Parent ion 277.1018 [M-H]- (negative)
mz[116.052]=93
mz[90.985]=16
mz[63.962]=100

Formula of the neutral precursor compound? C14H18N2O2S. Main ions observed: 116.052 C8H6N-, 90.985 C2H3O2S-, 63.962 O2S-. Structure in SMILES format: N#Cc1ccccc1CS(=O)(=O)NC1CCCCC1. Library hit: 1-(2-cyanophenyl)-N-cyclohexylmethanesulfonamide. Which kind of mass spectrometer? Bruker timsTOF Pro 2. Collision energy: 60 eV. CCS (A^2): 164.3.
